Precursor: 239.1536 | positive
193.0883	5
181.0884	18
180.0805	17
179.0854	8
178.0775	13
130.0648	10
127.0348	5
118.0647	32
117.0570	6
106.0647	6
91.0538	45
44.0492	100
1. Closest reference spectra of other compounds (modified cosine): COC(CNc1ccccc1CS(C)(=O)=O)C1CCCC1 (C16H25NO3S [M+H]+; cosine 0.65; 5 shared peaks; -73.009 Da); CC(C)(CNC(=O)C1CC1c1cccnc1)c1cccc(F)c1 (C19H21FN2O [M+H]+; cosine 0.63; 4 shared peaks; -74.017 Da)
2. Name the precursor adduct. [M+H]+
3. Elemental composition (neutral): C16H18N2
4. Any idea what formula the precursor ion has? C16H19N2+
5. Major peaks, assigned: 181.0884 C13H11N+, 180.0805 C13H10N+, 179.0854 C14H11+, 178.0775 C14H10+, 130.0648 C9H8N+, 118.0647 C8H8N+, 91.0538 C7H7+, 44.0492 C2H6N+
6. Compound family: 4-phenyltetrahydroisoquinolines
7. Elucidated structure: CN1Cc2c(N)cccc2C(c2ccccc2)C1
8. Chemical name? Nomifensine
9. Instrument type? Orbitrap ID-X
10. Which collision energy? NCE 60
